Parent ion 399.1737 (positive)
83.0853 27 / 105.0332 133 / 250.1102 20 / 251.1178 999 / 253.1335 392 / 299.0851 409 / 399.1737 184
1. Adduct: [M+H]+
2. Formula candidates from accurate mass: C22H26N2O3S (0.0 ppm), C21H28ClFO4 (+1.0 ppm), C17H29F2O6P (-1.4 ppm), C12H27FN8O2S2 (-4.6 ppm); 60 CHNOPSFCl formulas within 5 ppm
3. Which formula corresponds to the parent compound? C22H26N2O3S
4. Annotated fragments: 299.0851 C16H15N2O2S+, 253.1335 C16H17N2O+, 251.1178 C16H15N2O+
5. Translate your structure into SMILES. O=C(c1ccccc1)N1CCCc2ccc(NS(=O)(=O)C3CCCCC3)cc21
6. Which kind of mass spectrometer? Orbitrap ID-X
7. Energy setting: NCE 30
